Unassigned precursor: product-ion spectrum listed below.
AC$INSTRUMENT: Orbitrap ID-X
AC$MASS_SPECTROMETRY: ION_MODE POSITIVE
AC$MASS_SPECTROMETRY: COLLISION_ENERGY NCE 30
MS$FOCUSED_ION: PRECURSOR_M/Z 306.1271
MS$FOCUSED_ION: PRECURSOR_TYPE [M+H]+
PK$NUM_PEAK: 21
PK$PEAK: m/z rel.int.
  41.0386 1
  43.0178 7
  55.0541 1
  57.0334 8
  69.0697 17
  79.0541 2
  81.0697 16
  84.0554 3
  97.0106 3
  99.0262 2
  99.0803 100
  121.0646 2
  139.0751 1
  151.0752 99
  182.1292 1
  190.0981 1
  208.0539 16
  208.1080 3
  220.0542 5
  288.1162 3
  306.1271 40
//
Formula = C15H19N3O2S
Smiles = O=C(Cc1cccs1)Nc1cnn(CC2CCOCC2)c1
